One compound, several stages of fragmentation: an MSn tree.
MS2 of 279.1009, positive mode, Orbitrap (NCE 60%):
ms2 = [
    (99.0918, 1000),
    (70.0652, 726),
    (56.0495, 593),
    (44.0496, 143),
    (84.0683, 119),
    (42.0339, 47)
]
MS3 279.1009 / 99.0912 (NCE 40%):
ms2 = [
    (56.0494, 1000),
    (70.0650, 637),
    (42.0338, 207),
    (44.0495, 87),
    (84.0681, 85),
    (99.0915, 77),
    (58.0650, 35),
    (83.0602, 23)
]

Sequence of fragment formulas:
C13H16ClN4O+, minus C8H5ClN2O gives C5H11N2+
Selected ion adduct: [M+H]+. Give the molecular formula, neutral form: C13H15ClN4O. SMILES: O=c1nc(CN2CCNCC2)[nH]c2ccc(Cl)cc12.
